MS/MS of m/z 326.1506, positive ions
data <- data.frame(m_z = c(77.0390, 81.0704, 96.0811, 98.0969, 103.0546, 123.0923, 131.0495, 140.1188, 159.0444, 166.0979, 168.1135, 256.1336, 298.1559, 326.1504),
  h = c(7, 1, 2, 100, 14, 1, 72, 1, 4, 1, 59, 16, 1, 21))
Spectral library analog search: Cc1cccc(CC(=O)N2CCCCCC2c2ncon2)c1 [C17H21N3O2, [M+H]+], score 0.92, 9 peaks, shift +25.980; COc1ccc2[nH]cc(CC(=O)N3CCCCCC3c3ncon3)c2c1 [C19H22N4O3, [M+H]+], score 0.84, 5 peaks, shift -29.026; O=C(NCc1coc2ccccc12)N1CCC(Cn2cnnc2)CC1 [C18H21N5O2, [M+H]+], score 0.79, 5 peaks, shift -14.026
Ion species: [M+H]+
Formulas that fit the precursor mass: C9H21FN7O3P (+1.8 ppm), C18H19N3O3 (+2.1 ppm), C10H20F5N3O3 (+2.6 ppm), C16H21F2N3S (+2.8 ppm), C9H24N7O2PS (-5.1 ppm); 38 CHNOPSFCl formulas within 10 ppm
Neutral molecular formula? C18H19N3O3
Substructures: amide; benzene ring; furan
Enter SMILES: O=C(Cc1coc2ccccc12)N1CCCCCC1c1ncon1
What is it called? 2-(1-benzofuran-3-yl)-1-[2-(1,2,4-oxadiazol-3-yl)azepan-1-yl]ethan-1-one
Instrument: Bruker timsTOF Pro 2
CE: 20/40/60 eV combined
CCS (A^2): 174.7
